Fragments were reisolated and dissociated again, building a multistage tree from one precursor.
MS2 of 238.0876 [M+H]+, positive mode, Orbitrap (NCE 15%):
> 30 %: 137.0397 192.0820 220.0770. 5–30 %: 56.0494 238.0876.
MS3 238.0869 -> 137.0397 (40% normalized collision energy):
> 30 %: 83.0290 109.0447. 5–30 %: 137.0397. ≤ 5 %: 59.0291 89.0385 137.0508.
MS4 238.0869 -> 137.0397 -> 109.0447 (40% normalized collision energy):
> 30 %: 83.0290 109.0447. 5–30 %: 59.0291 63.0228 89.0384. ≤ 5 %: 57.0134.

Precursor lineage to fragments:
C12H13FNO3+ -(C4H7NO2)-> C8H6FO+ -(CO)-> C7H6F+
Q: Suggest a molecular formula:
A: C12H12FNO3
Q: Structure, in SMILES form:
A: C(=O)(NC1(C(=O)O)CC1)c1cc(C)ccc1F
